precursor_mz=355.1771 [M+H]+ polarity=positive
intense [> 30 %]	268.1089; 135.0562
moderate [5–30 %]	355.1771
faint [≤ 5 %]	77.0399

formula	C19H22N4O3
fragments	268.1089 C15H14N3O2+, 135.0562 C7H7N2O+, 77.0399 C6H5+
groups	amide, benzene ring, morpholine, pyrazole
smiles	Cc1ccc(NC(=O)c2cc3n(n2)CCC3)cc1C(=O)N1CCOCC1
instrument	Bruker timsTOF Pro 2
collision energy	20/40/60 eV combined
ccs	192.6
